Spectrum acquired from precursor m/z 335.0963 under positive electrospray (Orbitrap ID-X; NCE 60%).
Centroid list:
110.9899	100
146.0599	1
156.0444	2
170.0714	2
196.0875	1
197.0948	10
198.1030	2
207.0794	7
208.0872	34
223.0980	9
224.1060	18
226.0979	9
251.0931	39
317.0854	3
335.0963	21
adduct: [M+H]+
formula: C18H14N4OS
smiles: Cc1c(-c2cccc(NC(=O)c3cccs3)c2)nc2ncccn12
